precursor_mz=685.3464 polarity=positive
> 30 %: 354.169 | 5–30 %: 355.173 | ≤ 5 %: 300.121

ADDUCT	[2M+Na]+
NEUTRAL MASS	331.1784
FORMULA	C19H25NO4
GROUPS	carboxylic acid, amide, benzene ring, piperidine
SMILES	O=C(O)CCC1CCCN(C(=O)c2ccccc2OCC2CC2)C1
NAME	3-{1-[2-(cyclopropylmethoxy)benzoyl]piperidin-3-yl}propanoic acid
INSTRUMENT	Bruker timsTOF Pro 2
COLLISION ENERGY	60 eV
CCS	248.8
